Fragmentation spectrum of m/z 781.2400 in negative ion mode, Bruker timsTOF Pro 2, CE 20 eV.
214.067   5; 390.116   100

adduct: [2M-H]-
neutral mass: 391.1231
formula: C20H19F2NO5
smiles: O=C(O)CCN(Cc1cccc(F)c1F)C(=O)Cc1ccc2c(c1)OCCO2
